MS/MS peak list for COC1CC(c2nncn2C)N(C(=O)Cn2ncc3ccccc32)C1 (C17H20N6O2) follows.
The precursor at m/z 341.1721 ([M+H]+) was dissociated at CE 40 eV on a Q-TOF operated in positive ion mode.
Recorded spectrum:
80.0502 <0.02> = C5H6N+, 84.0562 <0.06> = C3H6N3+, 100.0761 <0.03> = C5H10NO+, 103.0546 <0.08>, 104.0513 <0.03>, 110.0719 <0.03> = C5H8N3+, 112.0764 <0.03> = C6H10NO+, 131.0610 <1.00> = C8H7N2+
